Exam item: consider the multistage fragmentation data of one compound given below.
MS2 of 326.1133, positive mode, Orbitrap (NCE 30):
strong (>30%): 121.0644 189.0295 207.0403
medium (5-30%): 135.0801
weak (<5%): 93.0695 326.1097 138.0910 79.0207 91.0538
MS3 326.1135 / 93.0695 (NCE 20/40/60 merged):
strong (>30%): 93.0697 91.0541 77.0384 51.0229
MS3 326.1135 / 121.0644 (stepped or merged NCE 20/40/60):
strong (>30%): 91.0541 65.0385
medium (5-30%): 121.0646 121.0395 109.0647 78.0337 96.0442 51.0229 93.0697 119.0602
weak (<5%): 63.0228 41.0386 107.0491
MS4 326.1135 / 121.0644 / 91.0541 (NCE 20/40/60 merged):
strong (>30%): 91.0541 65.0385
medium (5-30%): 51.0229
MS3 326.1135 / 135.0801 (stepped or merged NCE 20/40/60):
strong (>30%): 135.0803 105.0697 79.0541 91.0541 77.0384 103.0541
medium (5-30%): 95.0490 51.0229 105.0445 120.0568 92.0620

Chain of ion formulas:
C17H16N3O4+, minus C10H7N3O4 gives C7H9+
C17H16N3O4+, minus C9H7N3O3 gives C8H9O+, minus CH2O gives C7H7+
{"adduct": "[M+H]+", "formula": "C17H15N3O4", "smiles": "c1cccc2nc(O)c(C(=O)NCc3ccccc3OC)c(=O)n12"}
